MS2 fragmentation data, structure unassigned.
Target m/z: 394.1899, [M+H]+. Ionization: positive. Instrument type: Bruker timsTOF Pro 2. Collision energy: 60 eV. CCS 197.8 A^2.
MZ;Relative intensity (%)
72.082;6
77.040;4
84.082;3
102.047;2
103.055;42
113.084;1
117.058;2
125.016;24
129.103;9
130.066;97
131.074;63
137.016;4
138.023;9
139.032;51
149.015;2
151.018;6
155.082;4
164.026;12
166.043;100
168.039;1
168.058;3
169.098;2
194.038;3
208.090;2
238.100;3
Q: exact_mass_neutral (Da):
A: 393.1819
Q: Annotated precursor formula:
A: C20H29ClN3O3+
Q: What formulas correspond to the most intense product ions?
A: 166.043 C9H9ClN+, 164.026 C9H7ClN+, 139.032 C8H8Cl+, 138.023 C8H7Cl+, 131.074 C9H9N+, 130.066 C9H8N+, 125.016 C7H6Cl+, 103.055 C8H7+
Q: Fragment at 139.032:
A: C8H8Cl+
Q: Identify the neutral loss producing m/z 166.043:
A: C11H20N2O3
Q: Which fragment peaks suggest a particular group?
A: 125.016 = chlorobenzyl; 77.040 = phenyl
Q: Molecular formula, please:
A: C20H28ClN3O3
Q: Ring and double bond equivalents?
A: 8
Q: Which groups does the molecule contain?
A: amide, tertiary amine, benzene ring, morpholine, pyrrolidine, aryl chloride
Q: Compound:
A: 2-[2-(2-chlorophenyl)-5,5-dimethylmorpholin-4-yl]-N-[2-oxo-2-(pyrrolidin-1-yl)ethyl]acetamide
Q: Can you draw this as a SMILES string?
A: CC1(C)COC(c2ccccc2Cl)CN1CC(=O)NCC(=O)N1CCCC1
